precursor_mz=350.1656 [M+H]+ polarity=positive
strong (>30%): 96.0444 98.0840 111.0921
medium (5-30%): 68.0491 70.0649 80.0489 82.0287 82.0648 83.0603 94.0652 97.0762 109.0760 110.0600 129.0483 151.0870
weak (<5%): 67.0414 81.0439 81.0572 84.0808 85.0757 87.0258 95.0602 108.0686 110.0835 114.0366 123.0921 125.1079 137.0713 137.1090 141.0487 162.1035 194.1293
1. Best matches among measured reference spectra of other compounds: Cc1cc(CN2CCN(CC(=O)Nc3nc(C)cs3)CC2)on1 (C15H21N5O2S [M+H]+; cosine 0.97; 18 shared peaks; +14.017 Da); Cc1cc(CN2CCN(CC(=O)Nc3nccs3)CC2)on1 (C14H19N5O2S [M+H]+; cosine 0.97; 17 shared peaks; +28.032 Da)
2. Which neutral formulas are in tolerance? C10H22F3N5O5 (+2.9 ppm), C16H23N5O2S (+3.1 ppm), C13H24F5N3S (-8.0 ppm), C12H27Cl2F2N5 (-8.1 ppm), C13H25Cl2N7 (+10.0 ppm); 50 CHNOPSFCl formulas within 10 ppm
3. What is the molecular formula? C16H23N5O2S
4. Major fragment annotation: 151.0870 C8H11N2O+; 111.0921 C6H11N2+; 98.0840 C5H10N2+; 97.0762 C5H9N2+; 96.0444 C5H6NO+; 83.0603 C4H7N2+; 82.0648 C5H8N+; 70.0649 C4H8N+
5. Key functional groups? amide; tertiary amine; piperazine; thiazole
6. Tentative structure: Cc1cc(CN2CCN(CC(=O)Nc3nc(C)c(C)s3)CC2)on1
7. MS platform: Bruker timsTOF Pro 2
8. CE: 60 eV
9. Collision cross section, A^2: 188.6
